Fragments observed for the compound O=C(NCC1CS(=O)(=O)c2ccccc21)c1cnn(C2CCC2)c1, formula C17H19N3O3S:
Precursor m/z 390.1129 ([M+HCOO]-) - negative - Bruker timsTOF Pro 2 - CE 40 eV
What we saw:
- s [30-100%]: 167.017 / 103.054
- m [5-30%]: 179.017
- w [0-5%]: 280.145 / 252.114 / 164.082 / 119.050
